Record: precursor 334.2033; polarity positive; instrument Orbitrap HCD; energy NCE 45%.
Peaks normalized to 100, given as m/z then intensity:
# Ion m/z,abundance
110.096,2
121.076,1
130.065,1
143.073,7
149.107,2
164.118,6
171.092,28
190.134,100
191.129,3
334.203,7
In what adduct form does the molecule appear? [M+H]+. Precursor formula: C20H24N5+. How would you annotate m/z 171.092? C11H11N2+. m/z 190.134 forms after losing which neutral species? C9H8N2. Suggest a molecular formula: C20H23N5. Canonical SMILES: Cc1nc(C)c(C)c(N2CCN(c3ccnc4ccccc34)CC2)n1.
